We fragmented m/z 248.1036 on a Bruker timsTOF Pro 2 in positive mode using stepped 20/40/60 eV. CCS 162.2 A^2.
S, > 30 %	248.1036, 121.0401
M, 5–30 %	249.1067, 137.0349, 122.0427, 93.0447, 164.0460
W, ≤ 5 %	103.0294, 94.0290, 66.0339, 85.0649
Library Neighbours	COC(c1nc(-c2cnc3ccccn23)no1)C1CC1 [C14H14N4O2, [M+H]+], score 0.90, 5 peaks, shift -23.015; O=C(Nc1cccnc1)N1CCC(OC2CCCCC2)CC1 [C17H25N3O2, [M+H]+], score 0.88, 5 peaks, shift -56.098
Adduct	[M+H]+
Candidate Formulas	C12H13N3O3 (+2.6 ppm), C10H15F2N3S (+3.4 ppm), C8H17F3NO2P (+5.8 ppm), C6H15F2N3O5 (-6.7 ppm); 14 CHNOPSFCl formulas within 10 ppm
Formula	C12H13N3O3
Smiles	Oc1cncc(-c2noc(C3CCCCO3)n2)c1
